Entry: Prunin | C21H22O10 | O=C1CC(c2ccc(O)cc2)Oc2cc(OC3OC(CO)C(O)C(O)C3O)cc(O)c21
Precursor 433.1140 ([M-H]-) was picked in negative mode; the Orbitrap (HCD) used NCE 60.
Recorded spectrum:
271.0612 9 C15H11O5-
177.0191 8 C9H5O4-
151.0036 87 C7H3O4-
119.0500 100 C8H7O-
107.0135 34 C6H3O2-
93.0342 16 C6H5O-
83.0135 11 C4H3O2-
65.0028 12 C4HO-
